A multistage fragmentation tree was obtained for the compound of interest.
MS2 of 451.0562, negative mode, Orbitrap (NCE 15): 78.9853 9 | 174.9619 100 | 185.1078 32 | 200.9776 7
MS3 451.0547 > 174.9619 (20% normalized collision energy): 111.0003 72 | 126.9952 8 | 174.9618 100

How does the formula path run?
C20H20ClN2O4S2- -(C14H16N2O2S)-> C6H4ClO2S-
adduct	[M-H]-
formula	C20H21ClN2O4S2
smiles	C1(S(=O)(=O)c2ccc(Cl)cc2)CS(=O)(=O)CC1NCCc1c[nH]c2ccccc12
